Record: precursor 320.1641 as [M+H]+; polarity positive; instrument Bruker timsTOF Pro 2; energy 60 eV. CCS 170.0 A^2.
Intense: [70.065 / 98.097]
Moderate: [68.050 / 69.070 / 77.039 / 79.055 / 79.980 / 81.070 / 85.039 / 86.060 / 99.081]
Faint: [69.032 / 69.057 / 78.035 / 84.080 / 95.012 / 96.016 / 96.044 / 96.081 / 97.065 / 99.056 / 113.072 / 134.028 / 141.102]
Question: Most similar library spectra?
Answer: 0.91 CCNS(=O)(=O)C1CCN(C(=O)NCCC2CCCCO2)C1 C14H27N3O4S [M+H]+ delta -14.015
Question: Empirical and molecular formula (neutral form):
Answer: C13H25N3O4S
Question: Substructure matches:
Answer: sulfonamide; urea; pyrrolidine
Question: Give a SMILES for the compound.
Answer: C1CN(C(=O)NCCC2CCOC2)CC1S(=O)(=O)NCC
